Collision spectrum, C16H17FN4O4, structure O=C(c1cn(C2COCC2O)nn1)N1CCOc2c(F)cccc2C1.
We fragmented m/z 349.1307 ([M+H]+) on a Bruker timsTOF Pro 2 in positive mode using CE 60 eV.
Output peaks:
166.068 0.33 [C9H9FNO+]
149.040 0.34 [C9H6FO+]
125.041 0.32 [C7H6FO+]
123.060 0.13 [C8H8F+]
111.057 1.00
109.045 0.29 [C7H6F+]
103.055 0.14 [C8H7+]
96.045 0.26
94.066 0.18
82.066 0.17
80.051 0.33
77.039 0.14
